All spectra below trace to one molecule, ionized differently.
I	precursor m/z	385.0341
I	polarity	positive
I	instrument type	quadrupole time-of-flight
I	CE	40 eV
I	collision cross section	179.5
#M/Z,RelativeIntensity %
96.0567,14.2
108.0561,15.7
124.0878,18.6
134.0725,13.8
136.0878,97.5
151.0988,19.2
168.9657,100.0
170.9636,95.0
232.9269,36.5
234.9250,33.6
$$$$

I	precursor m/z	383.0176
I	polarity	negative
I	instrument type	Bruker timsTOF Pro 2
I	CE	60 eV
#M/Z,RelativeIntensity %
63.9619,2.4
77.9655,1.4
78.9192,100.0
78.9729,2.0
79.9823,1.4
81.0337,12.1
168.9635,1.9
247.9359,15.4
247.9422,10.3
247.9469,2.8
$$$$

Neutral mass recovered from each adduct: 384.0268 from 385.0341 as [M+H]+; 384.0249 from 383.0176 as [M-H]-.
formula	C14H17BrN4O2S
fragments	from the [M-H]- precursor, 78.9192 Br-
smiles	Cc1cc(Br)ccc1S(=O)(=O)N1CCCCC1c1nc[nH]n1
